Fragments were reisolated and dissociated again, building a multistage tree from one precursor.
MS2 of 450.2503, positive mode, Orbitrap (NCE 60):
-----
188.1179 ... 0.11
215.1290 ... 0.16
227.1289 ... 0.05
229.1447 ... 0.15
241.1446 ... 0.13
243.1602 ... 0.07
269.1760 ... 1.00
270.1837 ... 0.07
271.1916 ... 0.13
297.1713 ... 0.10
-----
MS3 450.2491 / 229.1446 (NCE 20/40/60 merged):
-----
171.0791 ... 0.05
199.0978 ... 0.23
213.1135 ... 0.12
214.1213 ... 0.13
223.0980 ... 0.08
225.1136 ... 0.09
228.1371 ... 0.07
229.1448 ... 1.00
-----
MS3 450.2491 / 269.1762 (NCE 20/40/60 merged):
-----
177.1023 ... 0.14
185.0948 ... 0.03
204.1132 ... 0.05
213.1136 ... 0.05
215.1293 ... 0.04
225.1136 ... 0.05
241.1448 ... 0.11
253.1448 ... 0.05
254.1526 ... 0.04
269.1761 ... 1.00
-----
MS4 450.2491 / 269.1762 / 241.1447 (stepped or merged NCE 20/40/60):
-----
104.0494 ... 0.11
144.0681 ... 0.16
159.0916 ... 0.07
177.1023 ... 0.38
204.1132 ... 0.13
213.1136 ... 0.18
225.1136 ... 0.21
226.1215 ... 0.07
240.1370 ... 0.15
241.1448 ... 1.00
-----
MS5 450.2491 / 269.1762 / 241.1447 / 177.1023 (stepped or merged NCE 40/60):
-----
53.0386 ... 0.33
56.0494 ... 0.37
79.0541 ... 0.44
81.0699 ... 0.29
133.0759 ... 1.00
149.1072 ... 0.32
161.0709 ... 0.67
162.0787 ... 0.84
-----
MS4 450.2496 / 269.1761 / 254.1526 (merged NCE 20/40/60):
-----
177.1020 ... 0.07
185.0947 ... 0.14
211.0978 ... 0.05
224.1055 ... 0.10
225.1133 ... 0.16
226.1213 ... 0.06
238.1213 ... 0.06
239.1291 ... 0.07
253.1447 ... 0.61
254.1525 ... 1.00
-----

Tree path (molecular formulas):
C25H32N5O3+, minus C12H15NO3 gives C13H17N4+
C25H32N5O3+, minus C9H11NO3 gives C16H21N4+, minus C2H4 gives C14H17N4+
C25H32N5O3+, minus C9H11NO3 gives C16H21N4+, minus CH3 gives C15H18N4+
ADDUCT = [M+H]+
FORMULA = C25H31N5O3
NAME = 1-{2,3-DIETHYLPYRIDO[2,3-B]PYRAZIN-7-YL}-N-(2,4-DIMETHOXYPHENYL)PIPERIDINE-3-CARBOXAMIDE
SMILES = C1CC(C(=O)Nc2ccc(OC)cc2OC)CN(c2cnc3nc(CC)c(CC)nc3c2)C1
